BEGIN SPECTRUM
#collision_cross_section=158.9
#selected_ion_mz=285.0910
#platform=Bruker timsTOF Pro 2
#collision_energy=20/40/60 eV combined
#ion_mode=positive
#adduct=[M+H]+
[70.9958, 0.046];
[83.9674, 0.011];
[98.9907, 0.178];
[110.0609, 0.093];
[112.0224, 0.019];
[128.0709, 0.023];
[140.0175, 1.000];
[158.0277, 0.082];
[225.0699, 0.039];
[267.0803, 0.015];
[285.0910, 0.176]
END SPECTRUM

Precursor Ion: C12H17N2O4S+
Formula: C12H16N2O4S
Rdbe: 6
Smiles: Cc1nc(C(=O)N2CCOC(CC(=O)O)C2)c(C)s1
